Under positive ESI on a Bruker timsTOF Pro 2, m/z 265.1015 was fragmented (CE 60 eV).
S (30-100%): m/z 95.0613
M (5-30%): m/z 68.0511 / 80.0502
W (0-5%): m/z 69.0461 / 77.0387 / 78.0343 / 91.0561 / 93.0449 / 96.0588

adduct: [M+H]+
formula: C13H16N2O2S
smiles: c1cc(C)c(C)cc1S(=O)(=O)CCc1cn[nH]c1
